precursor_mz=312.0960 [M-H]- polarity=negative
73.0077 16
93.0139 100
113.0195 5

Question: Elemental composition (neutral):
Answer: C17H13F2N3O
Question: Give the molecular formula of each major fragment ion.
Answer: 113.0195 C6H3F2-, 93.0139 C6H2F-, 73.0077 C6H-
Question: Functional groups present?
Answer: amide, benzene ring, imidazole, aryl fluoride
Question: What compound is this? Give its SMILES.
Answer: Cn1ccnc1-c1cccc(NC(=O)c2ccc(F)cc2F)c1
Question: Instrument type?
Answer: Bruker timsTOF Pro 2
Question: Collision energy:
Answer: 60 eV
Question: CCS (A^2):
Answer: 193.5
